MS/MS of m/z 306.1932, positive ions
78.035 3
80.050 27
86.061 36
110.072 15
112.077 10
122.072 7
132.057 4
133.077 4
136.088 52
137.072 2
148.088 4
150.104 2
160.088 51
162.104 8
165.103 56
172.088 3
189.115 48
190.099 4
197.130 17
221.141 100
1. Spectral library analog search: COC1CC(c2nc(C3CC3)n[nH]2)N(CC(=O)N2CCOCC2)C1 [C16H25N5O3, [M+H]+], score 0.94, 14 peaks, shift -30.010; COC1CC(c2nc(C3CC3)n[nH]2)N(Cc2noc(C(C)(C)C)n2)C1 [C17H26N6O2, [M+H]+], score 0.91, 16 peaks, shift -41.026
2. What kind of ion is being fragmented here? [M+H]+
3. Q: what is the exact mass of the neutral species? 305.1852
4. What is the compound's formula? C15H23N5O2
5. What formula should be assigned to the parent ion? C15H24N5O2+
6. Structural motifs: amide; methoxy; tertiary amine; pyrrolidine
7. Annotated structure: COC1CC(c2nc(C3CC3)n[nH]2)N(CC(=O)N2CCC2)C1
8. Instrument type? Bruker timsTOF Pro 2
9. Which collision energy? 40 eV
10. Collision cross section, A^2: 175.4
